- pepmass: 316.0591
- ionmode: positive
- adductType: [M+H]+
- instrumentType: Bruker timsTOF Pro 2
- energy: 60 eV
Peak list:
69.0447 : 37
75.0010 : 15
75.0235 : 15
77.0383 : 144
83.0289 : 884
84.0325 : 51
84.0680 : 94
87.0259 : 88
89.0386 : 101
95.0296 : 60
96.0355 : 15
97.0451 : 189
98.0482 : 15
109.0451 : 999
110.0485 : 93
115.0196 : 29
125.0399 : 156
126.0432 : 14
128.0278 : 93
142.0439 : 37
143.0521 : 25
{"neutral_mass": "315.0511", "fragments": "128.0278 C4H6N3S+, 109.0451 C7H6F+, 97.0451 C6H6F+, 95.0296 C6H4F+, 89.0386 C7H5+, 77.0383 C6H5+", "diagnostic_ions": "109.0451 = fluorobenzyl; 77.0383 = phenyl", "formula": "C12H14FN3O2S2", "rdbe": "7", "smiles": "Cc1ccc(S(=O)(=O)Nc2nnc(C(C)C)s2)c(F)c1"}
